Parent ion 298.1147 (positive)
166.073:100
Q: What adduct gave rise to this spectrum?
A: [M+H]+
Q: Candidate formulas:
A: C11H15N5O5 (+0.4 ppm), C8H16FN5O6 (-3.5 ppm), C13H22Cl2FNO (+4.0 ppm), C12H11N9O (-4.1 ppm); 18 CHNOPSFCl formulas within 5 ppm
Q: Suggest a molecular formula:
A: C11H15N5O5
Q: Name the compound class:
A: Nucleosides, nucleotides, and analogues > Purine nucleosides
Q: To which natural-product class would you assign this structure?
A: Carbohydrates > Nucleosides > Purine nucleos(t)ides
Q: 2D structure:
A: CNc1nc(=O)c2ncn(C3OC(CO)C(O)C3O)c2[nH]1
Q: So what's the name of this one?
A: N2-methyl-guanosine
Q: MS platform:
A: Orbitrap ID-X
Q: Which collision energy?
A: NCE 20
